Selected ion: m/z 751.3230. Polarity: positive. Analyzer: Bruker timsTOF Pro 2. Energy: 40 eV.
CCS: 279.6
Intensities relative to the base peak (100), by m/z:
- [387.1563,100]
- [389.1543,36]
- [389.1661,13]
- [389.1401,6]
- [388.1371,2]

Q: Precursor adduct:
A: [2M+Na]+
Q: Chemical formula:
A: C18H25ClN4O2
